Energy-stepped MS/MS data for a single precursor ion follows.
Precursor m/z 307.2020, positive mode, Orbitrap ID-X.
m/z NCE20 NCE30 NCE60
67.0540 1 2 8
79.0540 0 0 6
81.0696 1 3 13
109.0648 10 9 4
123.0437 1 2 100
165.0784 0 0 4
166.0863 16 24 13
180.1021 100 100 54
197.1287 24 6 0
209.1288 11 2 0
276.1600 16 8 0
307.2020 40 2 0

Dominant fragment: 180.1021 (C10H14NO2+) at low energy, 123.0437 (C7H7O2+) at high energy.
Question: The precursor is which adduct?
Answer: [M+H]+
Question: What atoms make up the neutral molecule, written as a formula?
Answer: C17H26N2O3
Question: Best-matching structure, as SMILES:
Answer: CCc1ccc(C(=O)N2CCN(C)C3(CCOCC3)CC2)o1
